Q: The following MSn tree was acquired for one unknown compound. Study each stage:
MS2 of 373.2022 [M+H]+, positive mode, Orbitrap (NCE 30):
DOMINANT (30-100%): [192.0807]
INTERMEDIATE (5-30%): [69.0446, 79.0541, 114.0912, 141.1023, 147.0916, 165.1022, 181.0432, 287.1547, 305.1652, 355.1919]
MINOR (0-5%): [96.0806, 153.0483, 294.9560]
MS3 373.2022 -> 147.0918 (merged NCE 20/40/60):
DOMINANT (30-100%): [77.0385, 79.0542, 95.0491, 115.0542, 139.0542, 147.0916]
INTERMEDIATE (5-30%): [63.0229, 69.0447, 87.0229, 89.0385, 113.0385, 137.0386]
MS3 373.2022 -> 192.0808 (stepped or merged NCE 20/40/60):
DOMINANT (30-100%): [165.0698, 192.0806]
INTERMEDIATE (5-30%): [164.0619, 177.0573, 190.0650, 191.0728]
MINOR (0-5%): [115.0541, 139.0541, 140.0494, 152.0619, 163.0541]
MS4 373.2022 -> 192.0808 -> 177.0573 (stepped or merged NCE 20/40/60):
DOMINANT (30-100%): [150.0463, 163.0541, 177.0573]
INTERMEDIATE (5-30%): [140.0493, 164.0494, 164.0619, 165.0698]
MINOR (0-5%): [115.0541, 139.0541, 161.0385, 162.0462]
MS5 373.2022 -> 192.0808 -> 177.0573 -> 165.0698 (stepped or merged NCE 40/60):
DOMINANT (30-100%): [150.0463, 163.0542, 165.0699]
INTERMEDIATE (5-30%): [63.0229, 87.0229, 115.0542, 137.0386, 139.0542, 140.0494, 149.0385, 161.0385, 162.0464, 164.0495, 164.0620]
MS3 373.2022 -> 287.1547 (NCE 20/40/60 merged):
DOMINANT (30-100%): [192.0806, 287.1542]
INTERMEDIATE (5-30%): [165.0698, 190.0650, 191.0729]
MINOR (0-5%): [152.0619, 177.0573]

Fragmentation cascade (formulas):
C23H25N4O+ -(C14H14N2O)-> C9H11N2+
C23H25N4O+ -(C9H15N3O)-> C14H10N+ -(CH3)-> C13H7N+
C23H25N4O+ -(C3H6N2O)-> C20H19N2+
- Elemental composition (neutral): C23H24N4O
- Propose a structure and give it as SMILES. N#Cc1ccccc1-c1ccc(CNC2CC(Cn3cccn3)CC2O)cc1
